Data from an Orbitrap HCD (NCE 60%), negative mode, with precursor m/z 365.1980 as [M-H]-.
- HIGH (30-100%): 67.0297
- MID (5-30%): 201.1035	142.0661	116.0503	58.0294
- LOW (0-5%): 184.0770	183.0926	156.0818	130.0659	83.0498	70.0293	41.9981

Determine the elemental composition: C21H26N4O2. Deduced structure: O=C(CCCc1c[nH]c2ccccc12)NC1CC(Cn2ccnc2)CC1O.
